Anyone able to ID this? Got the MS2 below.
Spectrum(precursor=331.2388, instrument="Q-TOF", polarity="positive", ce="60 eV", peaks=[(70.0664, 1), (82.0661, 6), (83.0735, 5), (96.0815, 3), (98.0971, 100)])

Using [M+H]+, the arithmetic 331.2388 - 1.0073 gives 330.2315 Da for M.
Of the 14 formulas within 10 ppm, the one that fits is C20H30N2O2 (+2.4 ppm, RDBE 7).
Annotated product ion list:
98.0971 C6H12N+, loss of C14H19NO2
83.0735 C5H9N+, loss of C15H22NO2
82.0661 C5H8N+, loss of C15H23NO2
Give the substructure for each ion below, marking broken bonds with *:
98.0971 *C1(CC)CCCN1
These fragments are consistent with 4-(2,5-dimethylphenoxy)-1-(2-ethylpyrrolidine-2-carbonyl)piperidine, C20H30N2O2 (CCC1(C(=O)N2CCC(Oc3cc(C)ccc3C)CC2)CCCN1).
